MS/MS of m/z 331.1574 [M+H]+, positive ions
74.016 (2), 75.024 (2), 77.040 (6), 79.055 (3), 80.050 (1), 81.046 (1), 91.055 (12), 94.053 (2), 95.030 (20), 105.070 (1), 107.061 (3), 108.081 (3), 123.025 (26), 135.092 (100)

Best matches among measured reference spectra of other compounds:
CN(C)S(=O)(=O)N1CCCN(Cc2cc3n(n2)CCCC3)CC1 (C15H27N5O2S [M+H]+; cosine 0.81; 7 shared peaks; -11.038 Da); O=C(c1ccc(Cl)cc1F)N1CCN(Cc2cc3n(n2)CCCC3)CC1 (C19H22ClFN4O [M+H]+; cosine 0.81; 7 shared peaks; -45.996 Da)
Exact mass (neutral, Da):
330.1492
Formula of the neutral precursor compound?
C17H19FN4O2
Assign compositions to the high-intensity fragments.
135.092 C8H11N2+, 123.025 C7H4FO+, 95.030 C6H4F+
Can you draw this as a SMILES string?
O=C(CNC(=O)c1ccc(F)cc1)NCc1cc2n(n1)CCCC2
MS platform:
Bruker timsTOF Pro 2
CE:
60 eV
CCS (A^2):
176.0
